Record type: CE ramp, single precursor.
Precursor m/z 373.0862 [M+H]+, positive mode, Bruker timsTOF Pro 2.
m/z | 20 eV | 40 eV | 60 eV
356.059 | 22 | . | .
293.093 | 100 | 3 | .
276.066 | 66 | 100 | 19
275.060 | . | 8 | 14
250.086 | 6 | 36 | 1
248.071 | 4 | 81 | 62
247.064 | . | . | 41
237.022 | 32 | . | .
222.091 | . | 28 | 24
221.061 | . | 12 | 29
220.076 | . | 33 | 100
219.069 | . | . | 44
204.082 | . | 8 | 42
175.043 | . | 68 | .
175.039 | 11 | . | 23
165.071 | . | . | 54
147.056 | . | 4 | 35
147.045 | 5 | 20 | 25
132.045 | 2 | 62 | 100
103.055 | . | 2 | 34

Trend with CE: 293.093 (C17H13N2O3+) dominant early, 132.045 (C8H6NO+) dominant late.
1. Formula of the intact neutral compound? C18H16N2O5S
2. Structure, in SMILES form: CS(=O)(=O)Cc1c(C(=O)Nc2cccc(C(N)=O)c2)oc2ccccc12
